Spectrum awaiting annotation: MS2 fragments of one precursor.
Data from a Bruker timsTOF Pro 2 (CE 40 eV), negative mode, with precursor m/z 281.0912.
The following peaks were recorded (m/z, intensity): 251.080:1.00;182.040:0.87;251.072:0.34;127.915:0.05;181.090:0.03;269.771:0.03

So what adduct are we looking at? [M-H]-
Candidate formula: C14H13F3N2O
Structural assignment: OCC(Nc1ccc(C(F)(F)F)cn1)c1ccccc1
